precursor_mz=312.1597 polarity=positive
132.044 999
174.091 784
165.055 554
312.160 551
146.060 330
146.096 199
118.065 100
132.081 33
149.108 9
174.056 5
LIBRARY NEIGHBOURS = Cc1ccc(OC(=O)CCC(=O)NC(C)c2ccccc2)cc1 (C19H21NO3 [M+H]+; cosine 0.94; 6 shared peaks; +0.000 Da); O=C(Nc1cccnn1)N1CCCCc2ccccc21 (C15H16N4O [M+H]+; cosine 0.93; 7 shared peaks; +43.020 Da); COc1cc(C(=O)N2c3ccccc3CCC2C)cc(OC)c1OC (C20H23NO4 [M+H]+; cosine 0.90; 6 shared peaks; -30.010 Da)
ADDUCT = [M+H]+
FORMULA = C19H21NO3
PRECURSOR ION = C19H22NO3+
FRAGMENTS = 174.091 C11H12NO+, 165.055 C9H9O3+, 146.096 C10H12N+, 146.060 C9H8NO+, 132.044 C8H6NO+
SMILES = COc1ccc(C(=O)N2CCCCc3ccccc32)cc1OC
INSTRUMENT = Orbitrap ID-X
COLLISION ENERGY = NCE 30%
